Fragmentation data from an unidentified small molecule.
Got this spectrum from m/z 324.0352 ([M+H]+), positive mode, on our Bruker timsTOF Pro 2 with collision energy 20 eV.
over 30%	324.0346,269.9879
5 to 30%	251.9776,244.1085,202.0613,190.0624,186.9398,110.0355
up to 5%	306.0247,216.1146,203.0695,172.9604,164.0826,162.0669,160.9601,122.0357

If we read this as [M+H]+, the neutral should be 324.0352 - 1.0073 = 323.0279 Da.
Allowing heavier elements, C13H14BrN3O2 fits at +3.0 ppm (RDBE 8).
Main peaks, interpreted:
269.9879 C9H9BrN3O2+, loss of C4H6
251.9776 C9H7BrN3O+, loss of C4H8O
244.1085 C13H14N3O2+, loss of hydrogen bromide (BrH)
202.0613 C10H8N3O2+, loss of C3H7Br
190.0624 C9H8N3O2+, loss of C4H7Br
186.9398 C6H4BrO2+, loss of C7H11N3
110.0355 C4H4N3O+, loss of C9H11BrO
Q: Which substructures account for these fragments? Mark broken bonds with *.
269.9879 *n1nccc1NC(=O)c1cc(Br)oc1C
244.1085 *c1cc(C(=O)Nc2ccnn2C2CCC2)c(C)o1
190.0624 *c1cc(C(=O)Nc2ccnn2*)c(C)o1
186.9398 *C(=O)c1cc(Br)oc1C
Answer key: 5-bromo-N-(1-cyclobutyl-1H-pyrazol-5-yl)-2-methylfuran-3-carboxamide (C13H14BrN3O2); SMILES Cc1oc(Br)cc1C(=O)Nc1ccnn1C1CCC1
